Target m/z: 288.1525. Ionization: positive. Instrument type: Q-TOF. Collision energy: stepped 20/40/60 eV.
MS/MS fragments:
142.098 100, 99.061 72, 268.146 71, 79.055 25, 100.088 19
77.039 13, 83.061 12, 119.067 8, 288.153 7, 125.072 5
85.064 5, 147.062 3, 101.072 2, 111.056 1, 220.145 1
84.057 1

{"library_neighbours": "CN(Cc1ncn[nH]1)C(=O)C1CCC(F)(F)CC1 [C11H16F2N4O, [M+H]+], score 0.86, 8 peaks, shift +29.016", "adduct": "[M+H]+", "formula": "C13H19F2N3O2", "smiles": "Cc1nc(CCN(C)C(=O)C2CCCC(F)(F)C2)no1", "name": "3,3-difluoro-N-methyl-N-[2-(5-methyl-1,2,4-oxadiazol-3-yl)ethyl]cyclohexane-1-carboxamide"}
